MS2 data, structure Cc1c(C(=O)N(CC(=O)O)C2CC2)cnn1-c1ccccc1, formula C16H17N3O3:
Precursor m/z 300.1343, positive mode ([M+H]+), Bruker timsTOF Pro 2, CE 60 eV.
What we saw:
BIG PEAKS: [77.0387 118.0660 130.0660]
MID-SIZE PEAKS: [89.0392 103.0546 116.0497 117.0575 129.0593 142.0539 156.0686 157.0763 185.0713]
CCS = 170.8
